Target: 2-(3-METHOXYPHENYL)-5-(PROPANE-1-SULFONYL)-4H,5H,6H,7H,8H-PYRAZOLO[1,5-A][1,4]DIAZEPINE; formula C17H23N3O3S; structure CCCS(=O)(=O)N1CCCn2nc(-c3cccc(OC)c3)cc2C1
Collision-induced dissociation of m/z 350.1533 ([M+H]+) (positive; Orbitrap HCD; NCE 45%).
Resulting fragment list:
mass/charge: 215.1178,187.0863,350.1535,188.0941,242.1288,243.1367,150.0579,228.1133,70.0648,244.1444,189.1020,44.0493,201.1018,200.0941,213.1021,214.0961
Abundance: 100,45,30,25,18,14,13,12,11,8,8,6,6,6,5,4
